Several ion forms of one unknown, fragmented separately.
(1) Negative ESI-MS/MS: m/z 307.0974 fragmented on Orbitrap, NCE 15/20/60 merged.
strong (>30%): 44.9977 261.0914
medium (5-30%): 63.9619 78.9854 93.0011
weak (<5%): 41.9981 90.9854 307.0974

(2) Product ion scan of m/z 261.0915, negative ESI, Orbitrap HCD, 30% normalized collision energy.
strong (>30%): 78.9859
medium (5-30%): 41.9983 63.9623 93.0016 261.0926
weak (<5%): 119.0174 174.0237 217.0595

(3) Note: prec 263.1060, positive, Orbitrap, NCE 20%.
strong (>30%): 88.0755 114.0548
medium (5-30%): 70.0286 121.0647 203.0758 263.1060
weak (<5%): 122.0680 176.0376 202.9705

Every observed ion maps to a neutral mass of 262.0992 from 307.0974 as [M+HCOO]-; 262.0988 from 261.0915 as [M-H]-; 262.0987 from 263.1060 as [M+H]+.
1. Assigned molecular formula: C10H18N2O4S
2. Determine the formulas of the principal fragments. from the [M+HCOO]- precursor, 261.0914 C10H17N2O4S-; 93.0011 C2H5O2S-; 78.9854 CH3O2S-; 63.9619 O2S-
3. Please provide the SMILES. O=C(NC1CCCS(=O)(=O)C1)N1CCOCC1
